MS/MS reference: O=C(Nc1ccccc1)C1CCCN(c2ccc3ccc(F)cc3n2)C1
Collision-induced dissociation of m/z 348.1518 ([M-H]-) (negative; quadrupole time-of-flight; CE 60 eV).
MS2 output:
strong (>30%): 92.051 160.056 161.054
medium (5-30%): 187.067
